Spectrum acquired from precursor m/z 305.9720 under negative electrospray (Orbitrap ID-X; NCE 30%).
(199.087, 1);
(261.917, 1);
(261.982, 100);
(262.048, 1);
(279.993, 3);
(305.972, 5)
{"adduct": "[M-H]-", "neutral_mass": "306.9803", "formula": "C14H7Cl2NO3", "precursor_ion": "C14H6Cl2NO3-", "fragments": "261.982 C13H6Cl2NO-", "class": "Organoheterocyclic compounds > Azoles > Oxazoles", "smiles": "c12cc(C(=O)O)ccc1nc(-c1cc(Cl)cc(Cl)c1)o2", "name": "Tafamidis"}
